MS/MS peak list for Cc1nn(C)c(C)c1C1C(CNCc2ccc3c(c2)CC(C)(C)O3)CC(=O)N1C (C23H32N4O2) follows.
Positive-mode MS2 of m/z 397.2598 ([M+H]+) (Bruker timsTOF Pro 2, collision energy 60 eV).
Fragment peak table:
91.054=0.40
105.070=0.08
119.050=0.57
119.086=0.02
128.062=0.04
133.065=0.09
133.101=0.04
143.086=0.11
146.073=0.03
149.108=0.02
161.096=1.00
CCS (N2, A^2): 206.1
